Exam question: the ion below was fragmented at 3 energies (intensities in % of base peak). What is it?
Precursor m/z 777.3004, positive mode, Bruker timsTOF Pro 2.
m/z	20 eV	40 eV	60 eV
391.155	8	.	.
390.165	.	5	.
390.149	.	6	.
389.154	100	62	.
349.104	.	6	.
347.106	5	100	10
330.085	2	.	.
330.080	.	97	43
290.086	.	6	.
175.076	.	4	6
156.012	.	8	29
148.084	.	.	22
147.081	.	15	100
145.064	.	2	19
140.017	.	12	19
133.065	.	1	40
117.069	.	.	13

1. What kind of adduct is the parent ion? [2M+H]+
2. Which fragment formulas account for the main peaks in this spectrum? 330.080 C17H16NO4S+; 156.012 C6H6NO2S+; 147.081 C10H11O+; 145.064 C10H9O+; 140.017 C6H6NOS+; 133.065 C9H9O+; 117.069 C9H9+
3. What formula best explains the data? C20H24N2O4S
4. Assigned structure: c1cc(OCC(=O)Nc2ccc(S(=O)(=O)NC(C)C)cc2)cc2c1CCC2
